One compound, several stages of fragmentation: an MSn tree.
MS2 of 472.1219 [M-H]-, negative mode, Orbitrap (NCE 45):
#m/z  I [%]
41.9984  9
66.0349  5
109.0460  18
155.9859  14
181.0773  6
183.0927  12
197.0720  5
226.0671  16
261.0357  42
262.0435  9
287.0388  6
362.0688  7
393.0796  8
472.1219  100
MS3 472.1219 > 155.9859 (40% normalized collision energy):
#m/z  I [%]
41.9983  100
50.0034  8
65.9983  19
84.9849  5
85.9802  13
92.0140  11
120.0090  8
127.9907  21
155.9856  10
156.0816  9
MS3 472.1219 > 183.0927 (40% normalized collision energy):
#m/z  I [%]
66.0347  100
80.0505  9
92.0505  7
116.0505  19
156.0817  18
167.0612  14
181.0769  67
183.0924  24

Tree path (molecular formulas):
C27H20ClFN3O2- -(C15H9ClFNO2)-> C12H11N2-
Formula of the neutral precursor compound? C27H21ClFN3O2
Report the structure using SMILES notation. Cc1ccc(F)cc1C(=O)Nc1ccc(C(=O)N2Cc3cccn3Cc3ccccc32)c(Cl)c1
Putative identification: Lixivaptan
